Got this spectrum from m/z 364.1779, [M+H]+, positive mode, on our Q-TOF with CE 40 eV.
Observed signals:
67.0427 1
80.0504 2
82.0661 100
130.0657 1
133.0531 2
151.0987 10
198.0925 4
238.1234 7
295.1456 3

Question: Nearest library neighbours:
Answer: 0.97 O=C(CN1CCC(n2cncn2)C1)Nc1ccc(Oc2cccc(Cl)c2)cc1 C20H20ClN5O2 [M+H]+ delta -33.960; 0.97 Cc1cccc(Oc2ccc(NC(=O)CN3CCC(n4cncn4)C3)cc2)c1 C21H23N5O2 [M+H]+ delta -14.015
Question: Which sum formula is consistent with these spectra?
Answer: C20H21N5O2
Question: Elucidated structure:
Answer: O=C(CN1CCC(n2cncn2)C1)Nc1ccc(Oc2ccccc2)cc1
